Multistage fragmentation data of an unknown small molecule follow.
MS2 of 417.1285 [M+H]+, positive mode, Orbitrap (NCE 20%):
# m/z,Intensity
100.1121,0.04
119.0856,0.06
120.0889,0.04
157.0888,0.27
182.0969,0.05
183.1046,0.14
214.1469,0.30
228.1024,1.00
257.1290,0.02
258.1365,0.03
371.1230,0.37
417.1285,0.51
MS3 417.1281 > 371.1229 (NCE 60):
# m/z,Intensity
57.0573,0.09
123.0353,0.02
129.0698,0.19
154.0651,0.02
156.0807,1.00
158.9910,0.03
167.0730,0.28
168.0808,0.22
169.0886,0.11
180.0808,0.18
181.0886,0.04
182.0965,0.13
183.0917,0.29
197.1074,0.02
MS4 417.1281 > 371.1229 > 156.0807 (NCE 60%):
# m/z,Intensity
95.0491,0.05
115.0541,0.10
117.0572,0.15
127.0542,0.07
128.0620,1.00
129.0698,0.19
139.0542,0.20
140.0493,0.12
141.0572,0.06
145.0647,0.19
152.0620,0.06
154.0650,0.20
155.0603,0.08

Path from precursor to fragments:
C21H22FN2O4S+ -(CH2O2)-> C20H20FN2O2S+ -(C9H10FNO2S)-> C11H10N+
formula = C21H21FN2O4S
smiles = CN(C1CCc2c(CC(=O)O)c3ccccc3n2C1)S(=O)(=O)c1ccc(F)cc1
